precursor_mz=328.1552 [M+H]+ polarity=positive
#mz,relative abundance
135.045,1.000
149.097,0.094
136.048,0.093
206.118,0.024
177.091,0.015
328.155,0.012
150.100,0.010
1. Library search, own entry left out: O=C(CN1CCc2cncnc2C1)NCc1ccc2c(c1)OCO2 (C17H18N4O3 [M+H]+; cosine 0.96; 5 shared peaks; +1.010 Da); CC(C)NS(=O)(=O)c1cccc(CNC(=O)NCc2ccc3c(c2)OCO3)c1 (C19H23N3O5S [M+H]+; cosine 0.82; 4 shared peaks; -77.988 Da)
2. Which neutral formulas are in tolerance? C10H23FN5O4P (+2.3 ppm), C19H21NO4 (+2.6 ppm), C9H25N7O2S2 (-9.8 ppm), C12H26NO7P (+9.9 ppm); 39 CHNOPSFCl formulas within 10 ppm
3. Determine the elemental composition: C19H21NO4
4. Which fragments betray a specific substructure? 135.045 = methylenedioxybenzyl or methoxybenzoyl
5. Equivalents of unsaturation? 10
6. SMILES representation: Cc1ccc(OC(C)C(=O)NCc2ccc3c(c2)OCO3)cc1C
7. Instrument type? Bruker timsTOF Pro 2
8. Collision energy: 20 eV
9. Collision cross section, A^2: 184.4
